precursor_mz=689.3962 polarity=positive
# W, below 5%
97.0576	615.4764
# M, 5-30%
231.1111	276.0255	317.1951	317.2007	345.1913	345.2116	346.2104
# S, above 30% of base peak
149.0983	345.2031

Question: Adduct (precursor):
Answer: [2M+H]+
Question: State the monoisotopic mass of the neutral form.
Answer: 344.1961
Question: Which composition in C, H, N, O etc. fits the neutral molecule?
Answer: C17H24N6O2
Question: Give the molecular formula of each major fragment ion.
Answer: 345.2031 C17H25N6O2+
Question: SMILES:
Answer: CC(C)Oc1cccc(CN2CCN(C(=O)Cn3cnnn3)CC2)c1
Question: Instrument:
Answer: Bruker timsTOF Pro 2
Question: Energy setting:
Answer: 40 eV
Question: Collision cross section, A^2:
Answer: 262.5
